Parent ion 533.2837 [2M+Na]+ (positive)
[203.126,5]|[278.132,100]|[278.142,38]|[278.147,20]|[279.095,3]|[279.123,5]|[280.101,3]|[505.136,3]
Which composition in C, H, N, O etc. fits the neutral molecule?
C13H21NO4
Ring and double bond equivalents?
4
Which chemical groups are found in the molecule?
carboxylic acid; amide; pyrrolidine
In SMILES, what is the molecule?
CC1CCOC1C(=O)N1CC(C)C(C)(C(=O)O)C1
Instrument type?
Bruker timsTOF Pro 2
Collision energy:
20 eV
Collision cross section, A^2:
233.3
